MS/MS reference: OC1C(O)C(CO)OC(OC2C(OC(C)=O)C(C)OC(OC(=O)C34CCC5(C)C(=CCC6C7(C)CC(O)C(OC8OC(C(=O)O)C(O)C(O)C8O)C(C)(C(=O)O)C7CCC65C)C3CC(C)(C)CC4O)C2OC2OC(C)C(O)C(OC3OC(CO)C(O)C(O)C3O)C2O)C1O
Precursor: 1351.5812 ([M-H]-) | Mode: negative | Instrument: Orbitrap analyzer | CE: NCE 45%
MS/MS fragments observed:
72.993|79.5
73.029|34.9
85.029|56.7
101.024|32.8
113.024|100.0
193.035|37.5
